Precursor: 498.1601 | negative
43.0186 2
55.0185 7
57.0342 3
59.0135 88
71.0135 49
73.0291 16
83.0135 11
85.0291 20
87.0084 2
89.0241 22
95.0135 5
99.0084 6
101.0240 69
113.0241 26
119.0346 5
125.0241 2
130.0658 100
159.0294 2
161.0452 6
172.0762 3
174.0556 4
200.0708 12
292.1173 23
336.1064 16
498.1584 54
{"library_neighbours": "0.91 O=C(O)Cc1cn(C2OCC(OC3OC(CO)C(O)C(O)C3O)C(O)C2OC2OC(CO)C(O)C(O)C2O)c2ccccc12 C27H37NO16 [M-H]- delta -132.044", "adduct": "[M-H]-", "candidate_formulas": "C20H35Cl2N3O5S (-0.1 ppm), C22H29NO12 (-3.2 ppm), C16H28ClF2N9O3S (-3.7 ppm), C19H32ClF2N5O2S2 (+4.0 ppm); 173 CHNOPSFCl formulas within 5 ppm", "formula": "C22H29NO12", "fragments": "292.1173 C15H18NO5-, 130.0658 C9H8N-, 113.0241 C5H5O3-, 101.0240 C4H5O3-, 89.0241 C3H5O3-, 85.0291 C4H5O2-, 71.0135 C3H3O2-, 59.0135 C2H3O2-", "class": "Nucleosides, nucleotides, and analogues > Nucleoside and nucleotide analogues > 1-pyranosylindoles", "smiles": "O=C(O)Cc1cn(C2OC(CO)C(O)C(O)C2OC2OC(CO)C(O)C(O)C2O)c2ccccc12", "instrument": "Orbitrap ID-X", "collision_energy": "NCE 20/45/60 merged"}
